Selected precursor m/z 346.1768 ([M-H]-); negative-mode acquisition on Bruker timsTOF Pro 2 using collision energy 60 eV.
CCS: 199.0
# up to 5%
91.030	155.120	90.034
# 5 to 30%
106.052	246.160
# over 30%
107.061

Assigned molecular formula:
C18H25N3O4
Identify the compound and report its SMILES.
CC(C(=O)O)C(=O)Nc1cccc(NC(=O)CN2CCCCCC2)c1
